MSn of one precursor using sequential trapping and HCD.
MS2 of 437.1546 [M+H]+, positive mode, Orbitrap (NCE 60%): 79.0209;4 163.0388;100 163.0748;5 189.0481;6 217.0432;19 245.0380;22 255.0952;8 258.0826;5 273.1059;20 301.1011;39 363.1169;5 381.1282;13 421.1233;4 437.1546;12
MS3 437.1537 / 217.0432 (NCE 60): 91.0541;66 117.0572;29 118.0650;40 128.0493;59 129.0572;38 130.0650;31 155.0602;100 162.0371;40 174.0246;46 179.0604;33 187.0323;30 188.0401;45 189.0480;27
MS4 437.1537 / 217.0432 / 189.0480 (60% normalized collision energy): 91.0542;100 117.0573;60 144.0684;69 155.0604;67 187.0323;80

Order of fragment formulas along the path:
C24H25N2O4S+, minus C13H16O3 gives C11H9N2OS+, minus CO gives C10H9N2S+
{"formula": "C24H24N2O4S", "smiles": "CCc1c2c(nc3sc(C(=O)c4ccc5c(c4)OCCO5)c(N)c13)CC(C)(C)CC2=O"}
